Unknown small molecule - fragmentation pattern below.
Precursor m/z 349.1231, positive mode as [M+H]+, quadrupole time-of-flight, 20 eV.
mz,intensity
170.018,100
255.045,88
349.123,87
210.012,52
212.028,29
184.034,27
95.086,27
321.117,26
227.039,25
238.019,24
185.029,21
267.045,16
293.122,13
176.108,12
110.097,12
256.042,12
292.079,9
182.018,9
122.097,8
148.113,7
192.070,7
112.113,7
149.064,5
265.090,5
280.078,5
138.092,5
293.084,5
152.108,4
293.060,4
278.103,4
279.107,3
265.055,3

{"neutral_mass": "348.1153", "precursor_ion": "C17H19ClFN4O+", "fragments": "255.045 C10H9ClFN4O+, 238.019 C10H6ClFN3O+, 95.086 C7H11+", "formula": "C17H18ClFN4O", "rdbe": "10", "groups": "amide, benzene ring, aryl fluoride, aryl chloride", "smiles": "Cc1c(C(=O)NCC2(C3CC3)CC2)nnn1-c1ccc(Cl)cc1F"}
